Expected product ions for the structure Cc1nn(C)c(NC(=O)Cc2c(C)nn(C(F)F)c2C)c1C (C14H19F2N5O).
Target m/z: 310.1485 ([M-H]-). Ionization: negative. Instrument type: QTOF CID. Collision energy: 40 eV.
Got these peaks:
78.0329;2.6
104.0363;16.7
109.0767;100.0
117.0422;6.5
119.0610;90.0
120.0561;5.9
139.0673;92.7
150.0244;2.6
185.0472;7.6
185.0562;9.4
Collision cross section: 195.9
